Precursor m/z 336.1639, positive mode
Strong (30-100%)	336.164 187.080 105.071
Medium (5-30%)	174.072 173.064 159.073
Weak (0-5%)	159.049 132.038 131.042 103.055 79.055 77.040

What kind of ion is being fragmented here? [M+H]+. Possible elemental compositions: C16H19F2N5O (+2.6 ppm), C16H27F2NS2 (+4.0 ppm), C13H23F2N5OS (-7.5 ppm); 34 CHNOPSFCl formulas within 10 ppm. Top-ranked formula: C16H19F2N5O. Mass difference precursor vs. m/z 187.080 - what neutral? C9H11NO. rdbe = 9. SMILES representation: Cc1cccc(CNC(=O)CN2CCn3c(nnc3C(F)F)C2)c1. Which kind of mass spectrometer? Bruker timsTOF Pro 2. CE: stepped 20/40/60 eV. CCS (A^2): 169.3.
